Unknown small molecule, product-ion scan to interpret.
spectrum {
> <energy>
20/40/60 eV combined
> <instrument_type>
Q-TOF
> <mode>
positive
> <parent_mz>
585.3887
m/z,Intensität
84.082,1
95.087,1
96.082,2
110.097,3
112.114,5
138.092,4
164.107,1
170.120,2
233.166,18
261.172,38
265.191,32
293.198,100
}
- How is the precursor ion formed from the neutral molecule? [2M+H]+
- Mass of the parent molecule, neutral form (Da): 292.1899
- Best-matching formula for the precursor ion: C30H49N8O4+
- Peak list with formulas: 138.092 C8H12NO+, 112.114 C7H14N+, 110.097 C7H12N+
- Which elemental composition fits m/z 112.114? C7H14N+
- Formula: C15H24N4O2
- Degree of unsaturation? 6
- What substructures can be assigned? amide, methoxy
- Structure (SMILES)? COC1(C)CCCN(C(=O)C2CCc3[nH]nnc3C2)CC1
